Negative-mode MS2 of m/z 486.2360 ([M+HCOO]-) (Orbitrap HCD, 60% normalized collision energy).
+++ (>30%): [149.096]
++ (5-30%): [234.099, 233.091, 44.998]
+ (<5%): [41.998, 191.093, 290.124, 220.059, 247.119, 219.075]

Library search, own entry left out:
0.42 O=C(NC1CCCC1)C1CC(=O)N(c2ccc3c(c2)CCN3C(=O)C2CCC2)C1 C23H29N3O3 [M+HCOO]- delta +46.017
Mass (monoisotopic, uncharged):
441.2376
Possible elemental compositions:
C15H33ClFN9O3 (-0.2 ppm), C23H31N5O4 (+0.4 ppm), C21H33F2N5OS (+0.9 ppm), C16H37ClN7O3P (-1.4 ppm), C23H39NO3S2 (+1.5 ppm); 44 CHNOPSFCl formulas within 5 ppm
Q: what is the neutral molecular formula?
C23H31N5O4
Key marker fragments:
41.998 = cyanate
Top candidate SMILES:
Cc1ccc(C(C)C)c(OCC(O)Cn2c(N3CCCC3)nc3c2c(=O)[nH]c(=O)n3C)c1
